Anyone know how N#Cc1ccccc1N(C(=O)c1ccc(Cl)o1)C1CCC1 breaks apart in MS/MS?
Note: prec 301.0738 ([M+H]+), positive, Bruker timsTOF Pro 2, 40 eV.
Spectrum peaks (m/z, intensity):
[
128.974  100 C5H2ClO2+
184.064  19 C11H8N2O+
229.017  16 C12H6ClN2O+
72.985  13 C3H2Cl+
145.040  13 C8H5N2O+
183.056  8
117.045  8 C7H5N2+
]
